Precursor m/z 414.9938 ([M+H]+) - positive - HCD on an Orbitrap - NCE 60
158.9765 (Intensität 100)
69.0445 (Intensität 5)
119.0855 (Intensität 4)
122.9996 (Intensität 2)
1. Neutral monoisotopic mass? 413.9860
2. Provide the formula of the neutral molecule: C18H14Cl4N2O
3. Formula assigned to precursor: C18H15Cl4N2O+
4. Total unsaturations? 11
5. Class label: Benzene and substituted derivatives / Benzylethers
6. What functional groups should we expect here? benzene ring; imidazole; aryl chloride
7. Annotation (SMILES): Clc1ccc(C(Cn2ccnc2)OCc2c(Cl)cccc2Cl)c(Cl)c1
8. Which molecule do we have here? Isoconazole
